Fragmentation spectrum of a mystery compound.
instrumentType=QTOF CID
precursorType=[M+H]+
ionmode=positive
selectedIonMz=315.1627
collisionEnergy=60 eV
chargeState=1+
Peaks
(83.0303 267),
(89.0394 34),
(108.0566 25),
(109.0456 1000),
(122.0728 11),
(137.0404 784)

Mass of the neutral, [M+H]+ basis: 315.1627 - 1.0073 = 314.1554 Da
Taking C17H19FN4O from the 34 candidates at 10 ppm (+3.6 ppm error, RDBE 10).
Diagnostic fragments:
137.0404 C8H6FO+, loss of C9H14N4
109.0456 C7H6F+, loss of C10H14N4O; fluorobenzyl
These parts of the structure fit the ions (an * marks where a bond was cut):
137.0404 *C(=O)c1cc(C)ccc1F
109.0456 *c1cc(C)ccc1F
Solution: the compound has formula C17H19FN4O and SMILES n1cccnc1N1CCCN(C(=O)c2cc(C)ccc2F)CC1.
